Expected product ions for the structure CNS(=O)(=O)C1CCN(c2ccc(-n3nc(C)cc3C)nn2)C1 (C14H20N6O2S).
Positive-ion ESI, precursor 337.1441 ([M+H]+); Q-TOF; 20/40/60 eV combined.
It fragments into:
337.1449 100 "C14H21N6O2S+"
202.1091 50 "C10H12N5+"
242.1404 32 "C13H16N5+"
146.0791 5
214.1107 5
201.1138 5 "C11H13N4+"
134.0718 5 "C7H8N3+"
79.0295 5 "C4H3N2+"
132.0615 4
97.0765 4 "C5H9N2+"
161.0832 4 "C8H9N4+"
133.0700 4
106.0417 3
160.0864 2
95.0608 2 "C5H7N2+"
306.1025 2 "C13H16N5O2S+"
147.0880 2
Ion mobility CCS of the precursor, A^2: 182.4
